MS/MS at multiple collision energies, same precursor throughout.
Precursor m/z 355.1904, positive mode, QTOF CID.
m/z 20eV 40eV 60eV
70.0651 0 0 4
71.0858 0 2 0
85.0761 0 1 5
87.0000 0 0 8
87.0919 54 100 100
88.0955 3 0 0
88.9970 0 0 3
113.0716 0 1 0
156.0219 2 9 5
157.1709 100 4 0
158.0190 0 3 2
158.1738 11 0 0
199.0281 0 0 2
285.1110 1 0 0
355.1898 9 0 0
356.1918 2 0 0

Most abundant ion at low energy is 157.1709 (C9H21N2+); at high energy it is 87.0919 (C4H11N2+).
Adduct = [M+H]+
Fragments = 157.1709 C9H21N2+; 87.0919 C4H11N2+
Formula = C17H27ClN4O2
Smiles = CCC(C)(C)N1CCN(C(=O)NCc2cnc(OC)c(Cl)c2)CC1
